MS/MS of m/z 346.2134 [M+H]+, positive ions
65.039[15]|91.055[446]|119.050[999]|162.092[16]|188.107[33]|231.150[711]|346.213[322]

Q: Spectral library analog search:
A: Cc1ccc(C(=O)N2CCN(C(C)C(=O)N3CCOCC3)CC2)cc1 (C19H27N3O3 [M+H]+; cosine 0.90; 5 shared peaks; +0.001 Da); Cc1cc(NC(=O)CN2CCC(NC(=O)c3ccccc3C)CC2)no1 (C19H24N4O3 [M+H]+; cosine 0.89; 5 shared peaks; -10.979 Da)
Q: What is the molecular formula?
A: C19H27N3O3
Q: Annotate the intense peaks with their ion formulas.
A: 231.150 C14H19N2O+, 188.107 C12H14NO+, 119.050 C8H7O+, 91.055 C7H7+
Q: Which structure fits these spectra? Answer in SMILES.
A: Cc1ccccc1C(=O)N1CCN(C(C)C(=O)N2CCOCC2)CC1
Q: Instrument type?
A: Bruker timsTOF Pro 2
Q: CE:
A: stepped 20/40/60 eV
Q: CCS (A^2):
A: 189.7
